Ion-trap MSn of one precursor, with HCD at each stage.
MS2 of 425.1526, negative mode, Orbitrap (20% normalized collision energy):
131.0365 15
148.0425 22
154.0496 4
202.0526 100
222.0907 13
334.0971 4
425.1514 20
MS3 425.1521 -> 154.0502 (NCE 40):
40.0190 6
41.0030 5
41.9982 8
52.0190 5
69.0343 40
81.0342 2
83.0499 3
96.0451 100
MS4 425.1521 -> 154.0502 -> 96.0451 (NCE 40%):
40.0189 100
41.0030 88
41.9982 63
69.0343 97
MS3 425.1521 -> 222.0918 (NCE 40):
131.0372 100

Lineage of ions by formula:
C23H25N2O4S- -(C16H17NOS)-> C7H8NO3- -(C2H2O2)-> C5H6NO-
C23H25N2O4S- -(C8H13NO3S)-> C15H12NO-
{"adduct": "[M-H]-", "formula": "C23H26N2O4S", "class": "Amino acids, peptides, and analogues", "smiles": "O(Cc1ccccc1)c1ccc2ccn(CCC(=O)NC(CCSC)C(=O)O)c2c1"}
